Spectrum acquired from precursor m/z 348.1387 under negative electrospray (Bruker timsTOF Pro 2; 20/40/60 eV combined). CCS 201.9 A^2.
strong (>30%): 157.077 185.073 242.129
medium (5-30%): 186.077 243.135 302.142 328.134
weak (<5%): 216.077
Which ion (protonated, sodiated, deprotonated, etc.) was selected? [M-H]-
How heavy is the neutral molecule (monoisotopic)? 349.1460
Parent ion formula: C17H22N3O3S-
Main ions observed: 242.129 C14H16N3O-; 185.073 C11H9N2O-; 157.077 C10H9N2-
Deduce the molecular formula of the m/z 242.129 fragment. C14H16N3O-
Interpret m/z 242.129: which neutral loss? C3H6O2S
Molecular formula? C17H23N3O3S
Calculate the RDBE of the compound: 8
Notes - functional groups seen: amide, sulfone, benzene ring, imidazole
SMILES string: Cc1cccc2[nH]c(CCC(=O)N(CCS(C)(=O)=O)C3CC3)nc12
Library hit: N-cyclopropyl-N-(2-methanesulfonylethyl)-3-(4-methyl-1H-1,3-benzodiazol-2-yl)propanamide
